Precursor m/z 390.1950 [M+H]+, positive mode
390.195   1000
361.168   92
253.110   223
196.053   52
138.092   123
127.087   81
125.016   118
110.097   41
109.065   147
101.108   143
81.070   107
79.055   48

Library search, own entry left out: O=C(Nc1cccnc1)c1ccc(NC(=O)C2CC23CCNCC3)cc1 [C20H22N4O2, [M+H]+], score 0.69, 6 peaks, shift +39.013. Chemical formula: C21H28ClN3O2. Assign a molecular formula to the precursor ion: C21H29ClN3O2+. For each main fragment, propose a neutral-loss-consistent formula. 253.110 C13H18ClN2O+, 138.092 C8H12NO+, 125.016 C7H6Cl+, 109.065 C7H9O+, 101.108 C5H13N2+. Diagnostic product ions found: 125.016 = chlorobenzyl. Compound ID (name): 1-(4-{6-azaspiro[2.5]octane-1-carbonyl}-2-methylpiperazin-1-yl)-2-(3-chlorophenyl)ethan-1-one. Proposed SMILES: CC1CN(C(=O)C2CC23CCNCC3)CCN1C(=O)Cc1cccc(Cl)c1. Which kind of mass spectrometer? Bruker timsTOF Pro 2. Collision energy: 20/40/60 eV combined. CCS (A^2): 185.6.
